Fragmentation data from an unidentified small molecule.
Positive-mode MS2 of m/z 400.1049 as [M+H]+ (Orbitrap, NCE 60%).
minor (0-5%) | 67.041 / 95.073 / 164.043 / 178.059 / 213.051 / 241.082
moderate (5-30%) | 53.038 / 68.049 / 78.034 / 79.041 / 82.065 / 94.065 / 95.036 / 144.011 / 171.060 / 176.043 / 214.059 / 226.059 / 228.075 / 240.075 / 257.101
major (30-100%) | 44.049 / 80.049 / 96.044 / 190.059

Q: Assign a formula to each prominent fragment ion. 228.075 C10H9F3N3+, 190.059 C7H7F3N3+, 94.065 C6H8N+, 80.049 C5H6N+, 44.049 C2H6N+. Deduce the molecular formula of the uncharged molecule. C16H16F3N5O2S. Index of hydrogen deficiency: 10. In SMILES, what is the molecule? O=S(=O)(c1cccnc1)N1CC2CN(c3nccc(C(F)(F)F)n3)CC2C1.
